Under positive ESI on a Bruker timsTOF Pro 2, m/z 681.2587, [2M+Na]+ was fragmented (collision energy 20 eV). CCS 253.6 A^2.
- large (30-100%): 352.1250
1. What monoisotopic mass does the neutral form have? 329.1351
2. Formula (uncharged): C15H18F3N3O2
